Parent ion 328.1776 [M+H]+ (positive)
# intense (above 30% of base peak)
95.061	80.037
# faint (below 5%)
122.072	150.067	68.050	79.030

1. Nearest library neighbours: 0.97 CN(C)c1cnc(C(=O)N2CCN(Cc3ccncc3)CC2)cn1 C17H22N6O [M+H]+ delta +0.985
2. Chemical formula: C17H21N5O2
3. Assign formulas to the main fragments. 122.072 C6H8N3+, 95.061 C5H7N2+, 80.037 C4H4N2+
4. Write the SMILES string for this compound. CN(C)c1cnc(C(=O)N2CCN(c3ccccc3O)CC2)cn1
5. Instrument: Bruker timsTOF Pro 2
6. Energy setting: 60 eV
7. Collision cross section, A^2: 183.7
